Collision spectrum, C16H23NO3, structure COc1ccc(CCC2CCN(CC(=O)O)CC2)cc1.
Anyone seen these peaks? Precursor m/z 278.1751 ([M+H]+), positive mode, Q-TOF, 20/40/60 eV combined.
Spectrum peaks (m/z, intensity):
S (30-100%)	121.065 [C8H9O+]	278.176 [C16H24NO3+]
M (5-30%)	77.039 [C6H5+]	91.055 [C7H7+]	232.170 [C15H22NO+]
W (0-5%)	78.047 [C6H6+]
Ion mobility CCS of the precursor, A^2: 173.5
